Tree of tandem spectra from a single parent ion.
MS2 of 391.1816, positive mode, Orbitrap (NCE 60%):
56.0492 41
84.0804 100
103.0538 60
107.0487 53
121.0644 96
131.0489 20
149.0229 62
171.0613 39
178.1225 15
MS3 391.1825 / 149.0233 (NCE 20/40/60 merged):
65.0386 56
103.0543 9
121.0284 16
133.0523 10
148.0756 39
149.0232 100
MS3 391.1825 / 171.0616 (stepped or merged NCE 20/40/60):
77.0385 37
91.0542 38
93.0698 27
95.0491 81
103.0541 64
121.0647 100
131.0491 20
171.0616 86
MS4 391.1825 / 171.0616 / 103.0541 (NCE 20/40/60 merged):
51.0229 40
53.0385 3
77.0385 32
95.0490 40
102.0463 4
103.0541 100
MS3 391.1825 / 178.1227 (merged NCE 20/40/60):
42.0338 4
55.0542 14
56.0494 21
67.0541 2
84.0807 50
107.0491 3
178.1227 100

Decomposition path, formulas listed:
C21H25F2N2O3+, minus C12H16N2O2 gives C9H9F2O+, minus CH2F2O gives C8H7+
C21H25F2N2O3+, minus C10H9F2NO2 gives C11H16NO+
1. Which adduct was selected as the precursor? [M+H]+
2. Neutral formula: C21H24F2N2O3
3. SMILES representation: CC(NC(=O)N1CCC(c2ccc(O)cc2)CC1)c1cccc(OC(F)F)c1
